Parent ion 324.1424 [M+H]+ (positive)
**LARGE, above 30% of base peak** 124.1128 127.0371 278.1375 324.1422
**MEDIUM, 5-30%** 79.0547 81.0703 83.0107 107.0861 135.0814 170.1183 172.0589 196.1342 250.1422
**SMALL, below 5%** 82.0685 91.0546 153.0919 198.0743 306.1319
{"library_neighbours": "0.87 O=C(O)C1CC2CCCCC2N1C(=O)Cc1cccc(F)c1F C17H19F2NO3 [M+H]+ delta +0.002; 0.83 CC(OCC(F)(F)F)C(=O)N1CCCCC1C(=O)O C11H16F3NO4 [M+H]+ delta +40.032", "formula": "C14H20F3NO4", "precursor_ion": "C14H21F3NO4+", "fragments": "278.1375 C13H19F3NO2+, 127.0371 C4H6F3O+, 124.1128 C8H14N+", "rdbe": "4", "name": "1-[2-(2,2,2-trifluoroethoxy)propanoyl]-octahydro-1H-indole-2-carboxylic acid", "smiles": "CC(OCC(F)(F)F)C(=O)N1C(C(=O)O)CC2CCCCC21", "instrument": "Bruker timsTOF Pro 2", "collision_energy": "stepped 20/40/60 eV", "ccs": "165.9"}
